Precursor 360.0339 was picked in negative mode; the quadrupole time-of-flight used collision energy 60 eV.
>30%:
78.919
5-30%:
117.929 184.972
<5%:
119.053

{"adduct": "[M-H]-", "formula": "C16H16BrN3O2", "smiles": "O=C(NCC1Cc2ccccc2O1)c1[nH]nc(C2CC2)c1Br"}
